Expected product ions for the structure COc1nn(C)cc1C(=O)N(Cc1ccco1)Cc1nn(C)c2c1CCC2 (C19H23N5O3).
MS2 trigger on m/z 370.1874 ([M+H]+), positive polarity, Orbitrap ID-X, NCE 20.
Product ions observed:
INTENSE, > 30 %: 215.1181	203.1180	135.0915
MODERATE, 5–30 %: 370.1875	288.1459	247.1555	193.0972	178.0975	139.0501	81.0333
